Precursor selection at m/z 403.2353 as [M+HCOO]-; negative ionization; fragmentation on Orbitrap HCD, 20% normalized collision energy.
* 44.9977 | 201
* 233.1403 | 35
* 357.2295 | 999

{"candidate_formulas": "C20H30N4O2 (+0.6 ppm), C17H34ClF3N2 (+2.3 ppm), C19H34O6 (+4.4 ppm); 16 CHNOPSFCl formulas within 5 ppm", "formula": "C20H30N4O2", "neutral_losses": "CH2O2 (formic acid from the adduct) to 357.2295", "groups": "amide; pyridine; pyrrolidine", "smiles": "CC(NC(=O)CC1CCCCC1)C(=O)NC1CCN(c2ccccn2)C1"}
